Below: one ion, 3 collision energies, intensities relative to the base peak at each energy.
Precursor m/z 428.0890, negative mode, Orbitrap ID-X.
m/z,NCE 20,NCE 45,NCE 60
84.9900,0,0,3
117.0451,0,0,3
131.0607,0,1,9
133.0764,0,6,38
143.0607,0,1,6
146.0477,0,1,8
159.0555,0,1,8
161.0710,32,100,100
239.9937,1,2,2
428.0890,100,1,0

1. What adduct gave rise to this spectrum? [M-H]-
2. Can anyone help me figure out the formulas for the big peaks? 133.0764 C8H9N2-
3. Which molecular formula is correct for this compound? C18H18F3N3O4S
4. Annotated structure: Cc1nn(CCNS(=O)(=O)c2ccc(OC(F)(F)F)cc2)c(C)c1-c1ccco1
